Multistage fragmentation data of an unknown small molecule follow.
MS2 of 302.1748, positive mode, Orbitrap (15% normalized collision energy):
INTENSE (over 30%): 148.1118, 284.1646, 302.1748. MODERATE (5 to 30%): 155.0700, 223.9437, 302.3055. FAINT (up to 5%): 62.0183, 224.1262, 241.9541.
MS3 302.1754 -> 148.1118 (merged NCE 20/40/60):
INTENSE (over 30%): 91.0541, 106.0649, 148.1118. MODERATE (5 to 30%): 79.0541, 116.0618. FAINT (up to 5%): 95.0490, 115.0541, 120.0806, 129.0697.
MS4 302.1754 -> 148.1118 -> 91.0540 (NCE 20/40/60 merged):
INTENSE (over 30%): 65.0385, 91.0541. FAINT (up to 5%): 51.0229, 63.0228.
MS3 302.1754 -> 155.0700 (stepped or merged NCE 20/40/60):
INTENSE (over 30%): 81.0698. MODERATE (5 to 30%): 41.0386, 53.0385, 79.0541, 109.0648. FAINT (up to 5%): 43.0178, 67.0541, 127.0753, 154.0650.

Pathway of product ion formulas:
C18H24NO3+ -(C8H10O3)-> C10H14N+ -(C3H7N)-> C7H7+
C18H24NO3+ -(C10H13N)-> C8H11O3+
Adduct: [M+H]+
Formula: C18H23NO3
Smiles: O=C(O)C1CCCCC1C(=O)Nc1ccc2c(c1)CCCC2
Name: 2-(5,6,7,8-tetrahydronaphthalen-2-ylcarbamoyl)cyclohexanecarboxylic acid
